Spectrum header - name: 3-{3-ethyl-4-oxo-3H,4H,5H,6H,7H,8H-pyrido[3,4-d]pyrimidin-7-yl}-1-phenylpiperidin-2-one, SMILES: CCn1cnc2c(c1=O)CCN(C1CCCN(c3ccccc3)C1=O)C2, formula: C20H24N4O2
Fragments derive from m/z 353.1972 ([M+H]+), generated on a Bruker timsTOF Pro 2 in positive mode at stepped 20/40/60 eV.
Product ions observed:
| m/z | rel. int. | ion |
|---|---|---|
| 104.050 | 52 | C7H6N+ |
| 107.062 | 61 | C6H7N2+ |
| 146.097 | 999 | C10H12N+ |
| 148.113 | 130 | C10H14N+ |
| 150.067 | 86 | C7H8N3O+ |
| 161.108 | 79 | C10H13N2+ |
| 178.098 | 92 | C9H12N3O+ |
| 179.105 | 79 |  |
| 204.114 | 63 | C11H14N3O+ |
| 232.145 | 617 | C13H18N3O+ |
| 325.203 | 57 | C19H25N4O+ |
| 353.198 | 912 | C20H25N4O2+ |
CCS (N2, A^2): 190.3
